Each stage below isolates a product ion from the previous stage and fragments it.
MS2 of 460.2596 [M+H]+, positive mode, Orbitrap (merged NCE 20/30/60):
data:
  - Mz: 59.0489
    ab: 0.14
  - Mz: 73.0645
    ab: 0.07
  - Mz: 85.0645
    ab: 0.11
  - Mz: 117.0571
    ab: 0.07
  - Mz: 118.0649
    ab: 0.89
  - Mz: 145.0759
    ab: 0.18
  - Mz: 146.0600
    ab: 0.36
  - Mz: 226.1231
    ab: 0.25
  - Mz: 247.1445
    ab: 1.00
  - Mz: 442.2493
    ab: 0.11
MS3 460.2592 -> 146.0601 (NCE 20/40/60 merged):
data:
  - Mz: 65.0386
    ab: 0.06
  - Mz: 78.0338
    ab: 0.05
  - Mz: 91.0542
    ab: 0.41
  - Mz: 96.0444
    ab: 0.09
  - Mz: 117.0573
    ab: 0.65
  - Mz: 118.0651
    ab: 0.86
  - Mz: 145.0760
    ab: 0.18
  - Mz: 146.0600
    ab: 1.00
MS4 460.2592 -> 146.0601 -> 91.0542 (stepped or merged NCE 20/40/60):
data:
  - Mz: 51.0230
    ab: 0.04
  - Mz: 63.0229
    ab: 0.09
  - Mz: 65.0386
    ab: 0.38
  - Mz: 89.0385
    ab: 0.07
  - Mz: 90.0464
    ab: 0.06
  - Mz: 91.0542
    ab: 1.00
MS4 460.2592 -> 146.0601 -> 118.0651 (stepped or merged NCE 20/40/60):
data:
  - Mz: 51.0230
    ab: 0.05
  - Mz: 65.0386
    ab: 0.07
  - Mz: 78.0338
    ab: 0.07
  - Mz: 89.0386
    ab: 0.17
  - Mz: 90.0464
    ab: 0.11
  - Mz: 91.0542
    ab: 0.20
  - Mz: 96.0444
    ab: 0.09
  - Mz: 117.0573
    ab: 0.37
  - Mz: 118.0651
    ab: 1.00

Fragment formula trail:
C28H34N3O3+ -(C19H26N2O2)-> C9H8NO+ -(C2HNO)-> C7H7+
C28H34N3O3+ -(C19H26N2O2)-> C9H8NO+ -(CO)-> C8H8N+
1. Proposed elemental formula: C28H33N3O3
2. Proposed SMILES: COCc1ccc(-c2ccc(N(CC(N)C(C)OC)C(=O)C3CC3c3ccccn3)cc2)cc1
